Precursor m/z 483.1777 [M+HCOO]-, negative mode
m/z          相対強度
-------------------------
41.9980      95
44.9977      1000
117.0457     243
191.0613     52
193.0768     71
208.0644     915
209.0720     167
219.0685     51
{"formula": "C25H22N6O2", "precursor_ion": "C26H23N6O4-", "fragments": "219.0685 C13H7N4-, 41.9980 CNO-", "smiles": "COc1ccccc1-n1nnc(C(=O)NCCc2c[nH]c3ccccc23)c1-c1ccccn1", "instrument": "Orbitrap ID-X", "collision_energy": "NCE 60"}
